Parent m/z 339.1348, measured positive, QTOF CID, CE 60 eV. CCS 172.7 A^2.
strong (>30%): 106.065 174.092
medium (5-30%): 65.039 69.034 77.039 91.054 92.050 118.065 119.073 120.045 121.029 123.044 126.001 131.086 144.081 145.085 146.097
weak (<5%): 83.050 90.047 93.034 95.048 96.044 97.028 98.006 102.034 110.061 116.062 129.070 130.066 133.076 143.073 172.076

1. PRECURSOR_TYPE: [M+H-H2O]+
2. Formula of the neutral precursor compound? C19H20N2O5
3. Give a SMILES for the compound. c1cc(CC(=O)NCc2cc(C(=O)O)c(C)o2)ccc1N1CCCC1=O
